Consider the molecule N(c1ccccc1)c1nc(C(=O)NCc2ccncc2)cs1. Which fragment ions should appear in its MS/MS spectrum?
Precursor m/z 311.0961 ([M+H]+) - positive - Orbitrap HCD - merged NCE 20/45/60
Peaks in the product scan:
79.0413  29 = C5H5N+
104.0491  29
107.0600  78 = C6H7N2+
108.0678  630 = C6H8N2+
131.0600  36
135.0549  31 = C7H7N2O+
149.0164  29
150.0243  35
175.0322  97 = C9H7N2S+
177.0479  56 = C9H9N2S+
190.0431  62 = C9H8N3S+
293.0856  86 = C16H13N4S+
311.0961  999 = C16H15N4OS+
